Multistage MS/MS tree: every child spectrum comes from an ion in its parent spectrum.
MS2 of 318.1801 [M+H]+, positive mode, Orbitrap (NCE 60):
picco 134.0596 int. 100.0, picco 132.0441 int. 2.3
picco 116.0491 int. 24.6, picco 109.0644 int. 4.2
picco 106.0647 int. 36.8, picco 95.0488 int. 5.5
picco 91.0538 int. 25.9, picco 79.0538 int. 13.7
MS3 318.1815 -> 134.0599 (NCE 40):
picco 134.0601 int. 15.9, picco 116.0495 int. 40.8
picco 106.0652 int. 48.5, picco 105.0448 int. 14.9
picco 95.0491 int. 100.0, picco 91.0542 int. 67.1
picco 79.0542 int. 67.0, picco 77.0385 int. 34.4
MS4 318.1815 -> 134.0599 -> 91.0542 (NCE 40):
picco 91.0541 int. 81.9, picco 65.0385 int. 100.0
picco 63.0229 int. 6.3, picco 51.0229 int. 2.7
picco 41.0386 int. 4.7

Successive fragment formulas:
C17H24N3O3+ -(C9H16N2O2)-> C8H8NO+ -(CHNO)-> C7H7+
Question: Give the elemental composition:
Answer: C17H23N3O3
Question: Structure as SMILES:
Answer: CNc1ccccc1C(=O)N1CCN(C(=O)C2CCCO2)CC1
